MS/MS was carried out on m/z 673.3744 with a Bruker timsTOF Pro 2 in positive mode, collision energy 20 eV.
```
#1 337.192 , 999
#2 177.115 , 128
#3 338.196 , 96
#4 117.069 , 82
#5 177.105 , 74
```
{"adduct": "[2M+H]+", "formula": "C21H24N2O2", "fragments": "337.192 C21H25N2O2+, 117.069 C9H9+", "groups": "urea; benzene ring", "smiles": "O=C(NC1CCOC(c2ccccc2)C1)NC1CC1c1ccccc1"}
